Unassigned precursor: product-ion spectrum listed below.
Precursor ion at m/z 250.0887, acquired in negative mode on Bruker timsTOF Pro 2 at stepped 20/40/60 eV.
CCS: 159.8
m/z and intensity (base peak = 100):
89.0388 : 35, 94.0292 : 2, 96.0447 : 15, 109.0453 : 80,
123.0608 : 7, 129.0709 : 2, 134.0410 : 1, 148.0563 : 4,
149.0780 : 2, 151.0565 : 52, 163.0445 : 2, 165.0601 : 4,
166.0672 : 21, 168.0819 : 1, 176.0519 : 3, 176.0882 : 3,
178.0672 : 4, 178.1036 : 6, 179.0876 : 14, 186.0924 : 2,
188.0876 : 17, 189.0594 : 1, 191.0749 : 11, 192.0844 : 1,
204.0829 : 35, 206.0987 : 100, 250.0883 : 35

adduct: [M-H]-
neutral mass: 251.0958
precursor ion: C13H13FNO3-
formula: C13H14FNO3
smiles: Cc1ccc(C(=O)N(CC(=O)O)C2CC2)cc1F
